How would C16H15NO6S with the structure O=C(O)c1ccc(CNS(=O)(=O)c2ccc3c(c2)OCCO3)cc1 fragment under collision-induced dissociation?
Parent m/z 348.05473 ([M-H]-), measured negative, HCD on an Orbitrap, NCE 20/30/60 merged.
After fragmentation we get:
91.01839=12.6(C6H3O-) 109.02895=78.1(C6H5O2-) 122.02419=18.8 135.04457=63.3(C8H7O2-)
214.01731=17.9(C8H8NO4S-) 278.04867=30.9(C13H12NO4S-) 304.06453=51.4(C15H14NO4S-) 348.05435=100.0(C16H14NO6S-)
